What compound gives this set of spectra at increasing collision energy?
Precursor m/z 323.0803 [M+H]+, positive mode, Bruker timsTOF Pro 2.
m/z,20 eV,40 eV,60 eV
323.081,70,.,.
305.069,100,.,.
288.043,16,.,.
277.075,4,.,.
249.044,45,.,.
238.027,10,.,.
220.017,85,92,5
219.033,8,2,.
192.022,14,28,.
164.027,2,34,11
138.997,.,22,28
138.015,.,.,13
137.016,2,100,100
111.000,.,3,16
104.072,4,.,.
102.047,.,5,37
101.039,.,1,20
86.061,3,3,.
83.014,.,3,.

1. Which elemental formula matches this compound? C15H15ClN2O4
2. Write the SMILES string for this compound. c1(Cl)ccc(-c2nc(CC(=O)NCC(C)C(=O)O)co2)cc1
